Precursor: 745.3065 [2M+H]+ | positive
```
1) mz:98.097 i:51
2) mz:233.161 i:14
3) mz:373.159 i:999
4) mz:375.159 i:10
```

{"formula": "C20H24N2O3S", "fragments": "98.097 C6H12N+", "rdbe": "10", "smiles": "c1ccccc1S(=O)(=O)Cc1cccc(C(=O)NC2CCNC(C)C2)c1", "name": "3-[(benzenesulfonyl)methyl]-N-(2-methylpiperidin-4-yl)benzamide", "instrument": "Bruker timsTOF Pro 2", "collision_energy": "40 eV", "ccs": "275.2"}
